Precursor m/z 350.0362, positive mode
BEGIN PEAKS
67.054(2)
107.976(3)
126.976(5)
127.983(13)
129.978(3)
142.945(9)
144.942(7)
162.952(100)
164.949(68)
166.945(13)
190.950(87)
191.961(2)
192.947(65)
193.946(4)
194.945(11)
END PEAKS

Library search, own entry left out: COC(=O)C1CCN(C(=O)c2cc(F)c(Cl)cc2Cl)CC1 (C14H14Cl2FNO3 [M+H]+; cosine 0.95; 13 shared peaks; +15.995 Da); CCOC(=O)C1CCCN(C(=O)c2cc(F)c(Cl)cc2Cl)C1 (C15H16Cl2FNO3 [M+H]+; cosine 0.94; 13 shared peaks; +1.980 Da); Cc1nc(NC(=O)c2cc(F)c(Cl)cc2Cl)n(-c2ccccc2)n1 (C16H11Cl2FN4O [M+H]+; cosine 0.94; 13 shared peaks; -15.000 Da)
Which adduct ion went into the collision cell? [M+H]+
Determine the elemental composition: C14H14Cl2FNO4
Exercise: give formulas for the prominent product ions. 190.950 C7H2Cl2FO+; 162.952 C6H2Cl2F+; 142.945 C6HCl2+; 127.983 C6H2ClF+; 126.976 C6HClF+
DBE: 7
What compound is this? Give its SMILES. OC(=O)CN(C(=O)c1cc(F)c(Cl)cc1Cl)C1CCOCC1
Which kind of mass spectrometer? Bruker timsTOF Pro 2
Which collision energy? 60 eV
CCS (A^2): 169.5
